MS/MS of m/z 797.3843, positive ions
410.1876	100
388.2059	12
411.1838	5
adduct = [2M+Na]+
formula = C21H29N3O2S
instrument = Bruker timsTOF Pro 2
collision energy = 60 eV
ccs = 268.9
